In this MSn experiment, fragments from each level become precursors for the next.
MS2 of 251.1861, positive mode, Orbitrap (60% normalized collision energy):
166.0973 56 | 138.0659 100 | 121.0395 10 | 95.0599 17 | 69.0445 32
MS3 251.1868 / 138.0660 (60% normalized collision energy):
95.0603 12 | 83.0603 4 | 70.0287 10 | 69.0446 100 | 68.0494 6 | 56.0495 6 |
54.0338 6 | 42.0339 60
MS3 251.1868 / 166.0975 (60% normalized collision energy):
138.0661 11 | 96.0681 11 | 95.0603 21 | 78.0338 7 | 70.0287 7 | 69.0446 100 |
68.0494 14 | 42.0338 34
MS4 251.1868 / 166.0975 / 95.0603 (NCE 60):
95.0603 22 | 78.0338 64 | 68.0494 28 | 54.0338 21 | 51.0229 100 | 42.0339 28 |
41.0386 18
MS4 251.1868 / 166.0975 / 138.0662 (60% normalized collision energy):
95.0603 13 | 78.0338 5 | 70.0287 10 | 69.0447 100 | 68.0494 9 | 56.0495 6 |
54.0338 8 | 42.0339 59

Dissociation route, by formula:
C13H23N4O+, minus C7H15N gives C6H8N3O+
C13H23N4O+, minus C5H11N gives C8H12N3O+, minus C3H5NO gives C5H7N2+
C13H23N4O+, minus C5H11N gives C8H12N3O+, minus C2H4 gives C6H8N3O+
ADDUCT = [M+H]+
FORMULA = C13H22N4O
SMILES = CCN(C(=O)Nc1c(C)nn(CC)c1C)C1CC1
